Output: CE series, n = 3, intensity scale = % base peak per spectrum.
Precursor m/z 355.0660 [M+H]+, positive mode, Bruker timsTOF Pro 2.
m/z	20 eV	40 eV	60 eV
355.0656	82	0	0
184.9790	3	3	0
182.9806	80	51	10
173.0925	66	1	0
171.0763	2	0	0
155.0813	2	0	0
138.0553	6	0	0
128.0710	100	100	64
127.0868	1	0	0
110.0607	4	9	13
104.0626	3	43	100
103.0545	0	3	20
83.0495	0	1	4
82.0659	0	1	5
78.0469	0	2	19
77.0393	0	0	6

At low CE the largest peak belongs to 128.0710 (C6H10NO2+); by high CE, 104.0626 (C8H8+) is largest.
Q: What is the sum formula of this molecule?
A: C15H19BrN2O3
Q: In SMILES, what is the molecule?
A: CC(NC(=O)CN1CCC(C(=O)O)C1)c1ccc(Br)cc1
